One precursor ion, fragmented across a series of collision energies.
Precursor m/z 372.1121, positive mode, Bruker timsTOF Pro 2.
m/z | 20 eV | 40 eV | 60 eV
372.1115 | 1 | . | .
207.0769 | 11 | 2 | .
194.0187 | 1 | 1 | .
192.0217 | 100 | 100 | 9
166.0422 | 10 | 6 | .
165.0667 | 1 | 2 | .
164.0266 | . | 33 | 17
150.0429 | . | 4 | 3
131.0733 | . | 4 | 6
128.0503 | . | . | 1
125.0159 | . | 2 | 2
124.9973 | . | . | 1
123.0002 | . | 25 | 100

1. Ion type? [M+H]+
2. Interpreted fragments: 207.0769 C10H11N2O3+, 192.0217 C10H7ClNO+, 164.0266 C9H7ClN+
3. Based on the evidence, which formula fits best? C19H18ClN3O3
4. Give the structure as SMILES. COc1ccc(NC(C)=O)cc1NC(=O)c1c(Cl)c2ccccc2n1C
5. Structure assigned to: 3-chloro-N-(5-acetamido-2-methoxyphenyl)-1-methyl-1H-indole-2-carboxamide
